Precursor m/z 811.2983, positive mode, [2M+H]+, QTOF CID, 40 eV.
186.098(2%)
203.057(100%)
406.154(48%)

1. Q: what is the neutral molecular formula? C18H23N5O4S
2. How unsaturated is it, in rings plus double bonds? 10
3. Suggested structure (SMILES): C1CN(C(=O)c2cnn(-c3ccc(=O)[nH]n3)c2C)CC2(CCCCC2)S1(=O)=O
